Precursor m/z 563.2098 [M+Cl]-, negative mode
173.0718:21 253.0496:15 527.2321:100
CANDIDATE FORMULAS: C25H44ClF2O3PS (-0.3 ppm), C27H36N4O5S (-0.5 ppm), C25H43Cl2FO6 (-3.2 ppm), C21H38F2N4O7S (-4.8 ppm); 170 CHNOPSFCl formulas within 5 ppm
FORMULA: C27H36N4O5S
FRAGMENTS: 527.2321 C27H35N4O5S-; 173.0718 C10H9N2O-
CLASS: Indoles and derivatives / Indolecarboxylic acids and derivatives
GROUPS: amide, methoxy, sulfonamide, benzene ring, pyridine, indole, piperidine
SMILES: CCS(=O)(=O)N1CCC(C(C)n2c(C)c(C(=O)NCc3c(OC)cc(C)[nH]c3=O)c3ccccc32)CC1
INSTRUMENT: Orbitrap ID-X
COLLISION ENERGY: NCE 15/20/60 merged
